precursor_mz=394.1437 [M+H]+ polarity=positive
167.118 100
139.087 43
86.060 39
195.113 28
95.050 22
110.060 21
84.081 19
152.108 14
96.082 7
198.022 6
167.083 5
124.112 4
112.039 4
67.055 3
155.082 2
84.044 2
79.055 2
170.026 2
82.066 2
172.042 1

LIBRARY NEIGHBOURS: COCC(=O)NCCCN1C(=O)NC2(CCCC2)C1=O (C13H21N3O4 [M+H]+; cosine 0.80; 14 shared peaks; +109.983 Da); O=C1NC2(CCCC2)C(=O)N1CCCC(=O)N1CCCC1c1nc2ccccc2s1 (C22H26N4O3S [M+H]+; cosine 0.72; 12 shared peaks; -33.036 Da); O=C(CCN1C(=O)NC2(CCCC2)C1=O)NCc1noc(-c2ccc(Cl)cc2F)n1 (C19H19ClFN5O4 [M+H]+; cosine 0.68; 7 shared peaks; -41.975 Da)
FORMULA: C18H23N3O5S
SMILES: C(CCC(=O)Nc1cccc(S(C)(=O)=O)c1)N1C(=O)NC2(CCCC2)C1=O
INSTRUMENT: Bruker timsTOF Pro 2
COLLISION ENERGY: 60 eV
CCS: 199.4
